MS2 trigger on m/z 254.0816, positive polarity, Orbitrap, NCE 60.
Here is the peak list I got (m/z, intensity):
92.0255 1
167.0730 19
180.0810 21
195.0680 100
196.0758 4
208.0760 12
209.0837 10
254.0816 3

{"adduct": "[M+H]+", "formula": "C15H11NO3", "groups": "carboxylic acid; benzene ring; pyridine", "smiles": "c12ccccc1c(=O)c1ccccc1n2CC(=O)O", "name": "Cridanimod"}
